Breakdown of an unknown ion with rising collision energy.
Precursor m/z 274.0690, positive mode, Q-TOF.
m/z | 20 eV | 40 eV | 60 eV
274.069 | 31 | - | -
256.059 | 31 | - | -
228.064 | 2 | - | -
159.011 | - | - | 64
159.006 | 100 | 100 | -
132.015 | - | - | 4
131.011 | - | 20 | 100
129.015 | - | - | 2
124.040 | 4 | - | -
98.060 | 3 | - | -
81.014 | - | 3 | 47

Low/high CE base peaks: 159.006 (C7H2F3O+) / 131.011 (C6H2F3+).
Adduct	[M+H]+
Fragments	256.059 C12H9F3NO2+; 159.011 C9H2FNO+; 159.006 C7H2F3O+; 131.011 C6H2F3+
Formula	C12H10F3NO3
Smiles	O=C(O)C1CCN(C(=O)c2ccc(F)c(F)c2F)C1
